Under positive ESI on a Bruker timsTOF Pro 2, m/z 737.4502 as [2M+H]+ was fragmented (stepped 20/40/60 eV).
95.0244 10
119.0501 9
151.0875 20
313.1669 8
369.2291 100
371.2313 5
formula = C21H28N4O2
fragments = 369.2291 C21H29N4O2+; 313.1669 C17H21N4O2+; 151.0875 C8H11N2O+; 119.0501 C8H7O+; 95.0244 C4H3N2O+
smiles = Cc1ccccc1C(=O)NC1CCN(C(=O)c2cnn(C(C)(C)C)c2)CC1
